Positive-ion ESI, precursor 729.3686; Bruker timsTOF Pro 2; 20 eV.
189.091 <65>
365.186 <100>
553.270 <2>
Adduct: [2M+H]+
Formula: C22H24N2O3
Smiles: O=C(NC1Cc2ccccc2C1)NC(c1ccc2c(c1)OCCO2)C1CC1
Name: 1-[cyclopropyl(2,3-dihydro-1,4-benzodioxin-6-yl)methyl]-3-(2,3-dihydro-1H-inden-2-yl)urea
